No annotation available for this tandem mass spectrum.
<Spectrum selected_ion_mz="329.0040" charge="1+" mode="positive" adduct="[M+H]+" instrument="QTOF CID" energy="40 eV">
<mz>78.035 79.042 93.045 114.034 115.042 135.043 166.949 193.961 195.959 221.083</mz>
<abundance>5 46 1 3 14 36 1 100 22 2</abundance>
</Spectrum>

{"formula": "C14H9BrN4O", "smiles": "N#Cc1ccc(Br)c(Cn2nc3ccccn3c2=O)c1"}
